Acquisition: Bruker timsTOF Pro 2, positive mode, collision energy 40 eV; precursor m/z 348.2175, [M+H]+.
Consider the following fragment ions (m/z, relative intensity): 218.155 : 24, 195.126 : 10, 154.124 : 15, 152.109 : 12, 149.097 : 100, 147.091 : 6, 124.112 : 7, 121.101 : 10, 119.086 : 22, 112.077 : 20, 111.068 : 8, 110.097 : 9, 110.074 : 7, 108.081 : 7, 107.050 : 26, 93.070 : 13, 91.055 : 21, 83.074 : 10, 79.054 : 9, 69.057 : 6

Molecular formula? C20H29NO4
What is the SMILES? CC(C)c1ccc(OCC(=O)N2CCCC2C2COCCC2O)cc1
